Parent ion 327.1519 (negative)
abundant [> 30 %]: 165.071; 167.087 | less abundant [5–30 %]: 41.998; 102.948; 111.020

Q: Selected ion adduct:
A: [M-H]-
Q: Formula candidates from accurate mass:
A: C20H25O2P (-0.1 ppm), C13H29ClN2O3S (+1.3 ppm), C19H21FN2O2 (+1.4 ppm), C13H27Cl2FN4 (-1.5 ppm), C17H26FO3P (-3.6 ppm); 22 CHNOPSFCl formulas within 5 ppm
Q: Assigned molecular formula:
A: C19H21FN2O2
Q: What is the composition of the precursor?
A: C19H20FN2O2-
Q: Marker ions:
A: 41.998 = cyanate
Q: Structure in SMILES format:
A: N(C(=O)C(c1ccccc1)c1ccccc1)C(C)C(=O)NCCF
Q: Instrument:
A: Orbitrap ID-X
Q: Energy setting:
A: NCE 60%
